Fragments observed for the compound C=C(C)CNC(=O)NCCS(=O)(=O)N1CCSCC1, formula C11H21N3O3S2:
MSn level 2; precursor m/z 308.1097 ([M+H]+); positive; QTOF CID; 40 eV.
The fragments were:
dominant (over 30%): 205.065, 108.011, 104.054 | intermediate (5 to 30%): 141.103 | minor (up to 5%): 211.056, 182.033, 127.087, 122.028, 103.045, 88.022
Ion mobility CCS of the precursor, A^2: 247.5
